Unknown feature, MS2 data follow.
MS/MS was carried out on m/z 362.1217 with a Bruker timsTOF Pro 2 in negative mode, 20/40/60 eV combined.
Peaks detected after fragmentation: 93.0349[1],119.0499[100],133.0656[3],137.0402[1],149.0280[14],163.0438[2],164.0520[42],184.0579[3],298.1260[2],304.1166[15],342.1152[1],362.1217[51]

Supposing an [M-H]- ion, M works out to 362.1217 + 1.0073 = 363.1290 Da.
Mass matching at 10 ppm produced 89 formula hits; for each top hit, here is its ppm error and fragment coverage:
C19H19F2NO4 +2.1 ppm, 100%
C15H18FN7OS +3.4 ppm, 100%
C19H22FNO3S -4.0 ppm, 100%
C17H16F3N5O -4.7 ppm, 100%
Tie-break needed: C19H19F2NO4 = C17H16F3N5O on fragment coverage. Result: C19H19F2NO4 (+2.1 ppm, RDBE 10).
Assigned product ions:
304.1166 C17H16F2NO2-, loss of C2H2O2
184.0579 C9H8F2NO-, loss of C10H10O3
164.0520 C9H7FNO-, loss of C10H11FO3
149.0280 C8H4FNO-, loss of C11H14FO3
119.0499 C8H7O-, loss of C11H11F2NO3
Which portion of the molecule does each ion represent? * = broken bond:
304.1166 *Oc1ccc(C(C)NC(=O)C(C)c2c(F)cccc2F)cc1
184.0579 *NC(=O)C(C)c1c(F)cccc1F
119.0499 *Oc1ccc(C(*)C)cc1
ID: C(C)(C(=O)NC(C)c1ccc(OCC(=O)O)cc1)c1c(F)cccc1F  FORMULA: C19H19F2NO4
